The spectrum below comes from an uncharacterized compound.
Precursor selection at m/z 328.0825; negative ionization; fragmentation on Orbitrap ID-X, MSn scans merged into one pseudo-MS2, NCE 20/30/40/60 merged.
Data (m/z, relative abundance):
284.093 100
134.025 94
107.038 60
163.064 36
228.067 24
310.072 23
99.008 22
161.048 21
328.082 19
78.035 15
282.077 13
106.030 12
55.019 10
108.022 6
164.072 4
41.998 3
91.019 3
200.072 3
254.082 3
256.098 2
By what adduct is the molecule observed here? [M-H]-
Molecular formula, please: C17H15NO6
Proposed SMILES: c1cc(Oc2ccc(NC(=O)CCC(=O)O)cc2)cc2c1OCO2
